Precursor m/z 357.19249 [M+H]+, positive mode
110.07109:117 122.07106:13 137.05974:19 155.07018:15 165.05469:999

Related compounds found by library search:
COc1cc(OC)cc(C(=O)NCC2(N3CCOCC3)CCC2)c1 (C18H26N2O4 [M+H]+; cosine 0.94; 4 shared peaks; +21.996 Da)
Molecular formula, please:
C19H24N4O3
Main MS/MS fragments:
165.05469 C9H9O3+; 110.07109 C5H8N3+
Total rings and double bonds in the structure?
10
Which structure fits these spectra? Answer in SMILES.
COc1ccc(C(=O)N2CCC(Nc3ccnc(C)n3)CC2)cc1OC
Which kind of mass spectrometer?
Orbitrap ID-X
Collision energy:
NCE 45
